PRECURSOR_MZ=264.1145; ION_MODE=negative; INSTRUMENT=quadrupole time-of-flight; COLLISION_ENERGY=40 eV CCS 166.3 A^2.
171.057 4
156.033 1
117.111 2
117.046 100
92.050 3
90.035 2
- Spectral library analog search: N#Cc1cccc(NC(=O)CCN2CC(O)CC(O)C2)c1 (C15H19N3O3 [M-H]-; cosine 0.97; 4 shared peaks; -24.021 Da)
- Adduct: [M-H]-
- What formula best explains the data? C16H15N3O
- Peak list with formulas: 171.057 C10H7N2O-, 117.046 C7H5N2-, 92.050 C6H6N-
- Single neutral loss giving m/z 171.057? C6H7N
- SMILES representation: CC(Nc1ccccc1)C(=O)Nc1cccc(C#N)c1
- Which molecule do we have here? N-(3-cyanophenyl)-2-(phenylamino)propanamide
